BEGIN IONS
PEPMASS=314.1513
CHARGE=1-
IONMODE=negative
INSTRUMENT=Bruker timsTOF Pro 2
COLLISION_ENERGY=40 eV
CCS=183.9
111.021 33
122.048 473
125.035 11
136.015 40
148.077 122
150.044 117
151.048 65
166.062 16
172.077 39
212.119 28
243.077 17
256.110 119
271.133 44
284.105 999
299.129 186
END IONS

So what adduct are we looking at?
[M-H]-
Neutral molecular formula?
C17H21N3O3
What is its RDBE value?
9
Key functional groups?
amide, methoxy, benzene ring, pyrimidine
Structure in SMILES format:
COc1cnc(C(C)(C)NC(=O)c2cc(C)cc(C)c2)[nH]c1=O
Name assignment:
N-[2-(5-methoxy-6-oxo-1,6-dihydropyrimidin-2-yl)propan-2-yl]-3,5-dimethylbenzamide
